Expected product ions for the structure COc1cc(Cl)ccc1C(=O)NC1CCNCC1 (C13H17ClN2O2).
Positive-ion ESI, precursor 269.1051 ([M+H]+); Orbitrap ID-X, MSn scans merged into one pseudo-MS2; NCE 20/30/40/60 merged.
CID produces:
- 269.105: I = 32 <C13H18ClN2O2+>
- 169.005: I = 100 <C8H6ClO2+>
- 139.006: I = 10
- 129.010: I = 15 <C6H6ClO+>
- 125.987: I = 33 <C6H3ClO+>
- 113.015: I = 3 <C6H6Cl+>
- 111.000: I = 3 <C6H4Cl+>
- 97.992: I = 4 <C5H3Cl+>
- 95.049: I = 6 <C6H7O+>
- 94.041: I = 2
- 84.081: I = 12 <C5H10N+>
- 81.033: I = 4 <C5H5O+>
- 75.023: I = 15 <C6H3+>
- 63.023: I = 20
- 55.054: I = 3 <C4H7+>
